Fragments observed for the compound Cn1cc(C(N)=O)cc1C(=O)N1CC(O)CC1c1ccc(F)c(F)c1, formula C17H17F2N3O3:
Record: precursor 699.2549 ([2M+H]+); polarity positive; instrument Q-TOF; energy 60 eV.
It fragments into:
MEDIUM [5–30 %] at m/z 82.0655 [C5H8N+] 86.0240 [C3H4NO2+] 141.0478.
TALL [> 30 %] at m/z 108.0447 [C6H6NO+] 125.0715 [C6H9N2O+] 151.0507 [C7H7N2O2+].
